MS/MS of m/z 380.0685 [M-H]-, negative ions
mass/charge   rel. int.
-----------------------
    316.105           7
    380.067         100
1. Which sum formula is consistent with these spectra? C17H14F3N3O2S
2. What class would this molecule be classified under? Azoles / Pyrazoles
3. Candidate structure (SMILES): Cc1ccc(-c2cc(C(F)(F)F)nn2-c2ccc(S(N)(=O)=O)cc2)cc1
4. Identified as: celecoxib
5. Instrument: Orbitrap ID-X
6. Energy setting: NCE 20%
